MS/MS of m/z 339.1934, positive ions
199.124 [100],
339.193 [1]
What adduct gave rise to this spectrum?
[M+H]+
Theoretical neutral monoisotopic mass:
338.1855
What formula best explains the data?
C18H22N6O
Precursor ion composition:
C18H23N6O+
Double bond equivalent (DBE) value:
11
Substructures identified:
amide, benzene ring, pyrazole
Any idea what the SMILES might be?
Cc1ccccc1-n1nc(C)c(CN(C)C(=O)Cn2cncn2)c1C
Instrument:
Bruker timsTOF Pro 2
CE:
20 eV
Collision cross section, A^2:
176.2
